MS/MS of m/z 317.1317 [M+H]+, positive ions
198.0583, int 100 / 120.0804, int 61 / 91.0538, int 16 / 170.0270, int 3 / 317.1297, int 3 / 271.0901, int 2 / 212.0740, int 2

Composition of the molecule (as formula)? C17H20N2O2S
Annotate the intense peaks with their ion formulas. 198.0583 C9H12NO2S+, 170.0270 C7H8NO2S+, 120.0804 C8H10N+, 91.0538 C7H7+
What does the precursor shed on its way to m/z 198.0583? C8H9N
Write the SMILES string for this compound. CCOC(=O)c1c(N)sc2c1CCN(Cc1ccccc1)C2
Proper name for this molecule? Tinoridine
MS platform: Orbitrap ID-X
CE: NCE 20
